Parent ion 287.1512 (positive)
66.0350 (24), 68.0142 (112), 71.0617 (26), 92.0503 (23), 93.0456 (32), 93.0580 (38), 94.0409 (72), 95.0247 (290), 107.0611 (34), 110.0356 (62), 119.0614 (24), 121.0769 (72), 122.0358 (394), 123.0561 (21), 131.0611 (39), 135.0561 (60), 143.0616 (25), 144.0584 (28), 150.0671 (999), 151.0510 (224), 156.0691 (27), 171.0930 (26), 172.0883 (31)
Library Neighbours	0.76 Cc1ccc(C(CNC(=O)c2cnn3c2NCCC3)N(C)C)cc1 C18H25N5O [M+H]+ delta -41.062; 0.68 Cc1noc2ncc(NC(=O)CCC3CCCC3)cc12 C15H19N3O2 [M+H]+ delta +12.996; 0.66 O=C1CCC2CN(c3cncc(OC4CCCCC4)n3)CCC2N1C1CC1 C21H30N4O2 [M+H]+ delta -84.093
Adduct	[M+H]+
Formula	C15H18N4O2
Fragments	151.0510 C7H7N2O2+, 150.0671 C7H8N3O+, 135.0561 C7H7N2O+, 131.0611 C8H7N2+, 122.0358 C5H4N3O+, 121.0769 C7H9N2+, 95.0247 C4H3N2O+, 68.0142 C3H2NO+
Smiles	CCN(C(=O)c1cc2n(n1)CCCO2)c1cccnc1C
Name	N-ethyl-N-(2-methylpyridin-3-yl)-5H,6H,7H-pyrazolo[3,2-b][1,3]oxazine-2-carboxamide
Instrument	Bruker timsTOF Pro 2
Collision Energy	60 eV
Ccs	169.6
